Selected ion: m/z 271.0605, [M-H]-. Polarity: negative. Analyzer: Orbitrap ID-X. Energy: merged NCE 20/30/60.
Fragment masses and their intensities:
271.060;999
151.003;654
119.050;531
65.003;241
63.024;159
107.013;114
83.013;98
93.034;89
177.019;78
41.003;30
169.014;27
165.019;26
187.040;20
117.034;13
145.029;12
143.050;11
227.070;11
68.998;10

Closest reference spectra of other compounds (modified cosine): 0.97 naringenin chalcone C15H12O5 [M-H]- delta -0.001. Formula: C15H12O5. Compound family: Phenylpropanoids and polyketides > Flavonoids > Flavans. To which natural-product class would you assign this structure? Shikimates and Phenylpropanoids; Flavonoids. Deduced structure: O=C1CC(c2ccc(O)cc2)Oc2cc(O)cc(O)c21. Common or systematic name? naringenin. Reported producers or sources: Solanum lycopersicum, Prunus persica, Prunus avium and 169 more.
